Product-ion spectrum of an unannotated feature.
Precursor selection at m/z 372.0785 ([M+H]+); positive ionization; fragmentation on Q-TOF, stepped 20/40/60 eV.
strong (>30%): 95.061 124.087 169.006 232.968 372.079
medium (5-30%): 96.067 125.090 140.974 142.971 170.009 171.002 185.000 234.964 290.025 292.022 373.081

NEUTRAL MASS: 371.0707
PRECURSOR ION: C15H19ClN3O4S+
FRAGMENTS: 169.006 C8H6ClO2+; 124.087 C6H10N3+; 95.061 C5H7N2+
FORMULA: C15H18ClN3O4S
RDBE: 8
GROUPS: sulfonamide, benzene ring, pyrazole, aryl chloride
SMILES: CCN(Cc1cnn(C)c1)S(=O)(=O)c1cc2c(cc1Cl)OCCO2
